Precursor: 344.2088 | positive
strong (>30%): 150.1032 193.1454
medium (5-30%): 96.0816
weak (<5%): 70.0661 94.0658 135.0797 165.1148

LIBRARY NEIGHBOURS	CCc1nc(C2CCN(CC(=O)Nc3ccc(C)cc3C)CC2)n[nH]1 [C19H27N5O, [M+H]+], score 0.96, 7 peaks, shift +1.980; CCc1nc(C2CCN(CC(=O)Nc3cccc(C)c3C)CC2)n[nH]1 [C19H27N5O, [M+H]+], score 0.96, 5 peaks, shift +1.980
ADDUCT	[M+H]+
FORMULA	C18H25N5O2
RDBE	9
SMILES	C1CN(CC(=O)Nc2ccc(OC)cc2)CCC1c1n[nH]c(CC)n1
INSTRUMENT	Bruker timsTOF Pro 2
COLLISION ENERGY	40 eV
CCS	189.0
